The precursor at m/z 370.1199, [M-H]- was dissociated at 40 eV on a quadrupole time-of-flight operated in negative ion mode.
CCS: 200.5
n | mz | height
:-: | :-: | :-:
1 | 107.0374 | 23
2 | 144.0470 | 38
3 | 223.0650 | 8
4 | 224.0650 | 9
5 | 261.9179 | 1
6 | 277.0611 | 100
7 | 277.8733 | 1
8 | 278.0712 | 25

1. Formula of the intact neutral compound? C22H17N3O3
2. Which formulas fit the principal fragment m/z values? 144.0470 C9H6NO-; 107.0374 C6H5NO-
3. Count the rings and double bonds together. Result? 16
4. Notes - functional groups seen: amide, benzene ring, pyridine
5. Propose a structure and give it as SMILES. O=C(Nc1cccc(OCc2cccnc2)c1)c1c[nH]c(=O)c2ccccc12
